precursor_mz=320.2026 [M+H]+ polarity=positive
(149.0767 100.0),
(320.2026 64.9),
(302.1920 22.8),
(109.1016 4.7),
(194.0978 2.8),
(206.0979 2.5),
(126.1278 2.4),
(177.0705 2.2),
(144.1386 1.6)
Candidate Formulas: C19H26FNO2 (+1.8 ppm), C9H24F3N7O2 (+3.0 ppm), C12H23F2N7O (+6.6 ppm), C16H30FNO2S (-8.8 ppm), C14H24F3N5 (-9.6 ppm); 14 CHNOPSFCl formulas within 10 ppm
Formula: C19H26FNO2
Fragments: 302.1920 C19H25FNO+; 149.0767 C10H10F+; 109.1016 C8H13+
Smiles: O=C(NCC1CCCC(CO)C1)C1(c2cccc(F)c2)CCC1
Name: 1-(3-fluorophenyl)-N-{[(1S,3R)-3-(hydroxymethyl)cyclohexyl]methyl}cyclobutane-1-carboxamide
Instrument: Bruker timsTOF Pro 2
Collision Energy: 20 eV
Ccs: 177.9
